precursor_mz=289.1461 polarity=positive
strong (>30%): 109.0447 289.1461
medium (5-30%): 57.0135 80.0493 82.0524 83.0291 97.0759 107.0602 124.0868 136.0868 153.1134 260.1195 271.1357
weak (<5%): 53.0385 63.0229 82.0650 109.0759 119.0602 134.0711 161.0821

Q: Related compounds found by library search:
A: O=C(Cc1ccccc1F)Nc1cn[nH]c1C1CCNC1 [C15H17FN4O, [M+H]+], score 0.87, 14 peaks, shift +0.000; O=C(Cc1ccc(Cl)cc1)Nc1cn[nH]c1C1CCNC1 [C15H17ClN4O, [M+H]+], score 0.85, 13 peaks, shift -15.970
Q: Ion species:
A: [M+H]+
Q: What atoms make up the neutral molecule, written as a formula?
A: C15H17FN4O
Q: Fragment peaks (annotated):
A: 271.1357 C15H16FN4+, 260.1195 C14H15FN3O+, 153.1134 C7H13N4+, 136.0868 C7H10N3+, 124.0868 C6H10N3+, 109.0447 C7H6F+, 107.0602 C6H7N2+, 82.0524 C4H6N2+
Q: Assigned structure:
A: c1(NC(=O)Cc2cccc(F)c2)cn[nH]c1C1CCNC1
Q: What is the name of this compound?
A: 2-(3-fluorophenyl)-N-[5-(pyrrolidin-3-yl)-1H-pyrazol-4-yl]acetamide
Q: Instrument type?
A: Orbitrap ID-X, MSn scans merged into one pseudo-MS2
Q: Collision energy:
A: merged NCE 20/40/45/60
